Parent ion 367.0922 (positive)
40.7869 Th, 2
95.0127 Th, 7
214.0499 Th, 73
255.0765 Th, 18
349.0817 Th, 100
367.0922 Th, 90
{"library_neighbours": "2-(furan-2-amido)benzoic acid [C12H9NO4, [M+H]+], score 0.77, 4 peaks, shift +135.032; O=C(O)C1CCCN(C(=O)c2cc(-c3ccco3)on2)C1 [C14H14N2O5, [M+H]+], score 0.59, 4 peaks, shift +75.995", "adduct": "[M+H]+", "neutral_mass": "366.0852", "candidate_formulas": "C19H14N2O6 (-0.7 ppm), C28H11F (+1.2 ppm), C19H17ClF2O3 (+4.1 ppm); 73 CHNOPSFCl formulas within 5 ppm", "formula": "C19H14N2O6", "neutral_losses": "H2O (water) to 349.0817", "smiles": "c1(C(=O)O)cc(NC(=O)c2cccc(NC(=O)c3ccco3)c2)ccc1O", "instrument": "Orbitrap ID-X", "collision_energy": "NCE 20"}
